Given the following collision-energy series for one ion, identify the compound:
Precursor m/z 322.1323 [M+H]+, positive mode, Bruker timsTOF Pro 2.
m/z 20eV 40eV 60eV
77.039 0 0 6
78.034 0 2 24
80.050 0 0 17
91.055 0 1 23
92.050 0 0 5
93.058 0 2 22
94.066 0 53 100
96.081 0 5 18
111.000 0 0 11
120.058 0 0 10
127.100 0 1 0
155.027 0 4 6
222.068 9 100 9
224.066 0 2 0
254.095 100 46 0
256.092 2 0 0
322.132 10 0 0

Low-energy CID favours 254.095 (C13H17ClNO2+), whereas high-energy CID favours 94.066 (C6H8N+).
Note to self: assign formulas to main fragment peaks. 254.095 C13H17ClNO2+; 222.068 C12H13ClNO+; 111.000 C6H4Cl+; 96.081 C6H10N+; 94.066 C6H8N+; 93.058 C6H7N+; 91.055 C7H7+; 80.050 C5H6N+
Neutral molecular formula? C16H20ClN3O2
Annotation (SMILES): COC1CC(c2ncc[nH]2)N(CCOc2cccc(Cl)c2)C1
Known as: 2-[(4R)-1-[2-(3-chlorophenoxy)ethyl]-4-methoxypyrrolidin-2-yl]-1H-imidazole
